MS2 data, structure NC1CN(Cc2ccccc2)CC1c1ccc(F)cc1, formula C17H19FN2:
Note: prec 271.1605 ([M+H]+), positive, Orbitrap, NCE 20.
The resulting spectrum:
above 30% of base peak: m/z 91.0542 [C7H7+] 254.1340 [C17H17FN+] 271.1607 [C17H20FN2+]
below 5%: m/z 149.1074 [C9H13N2+]
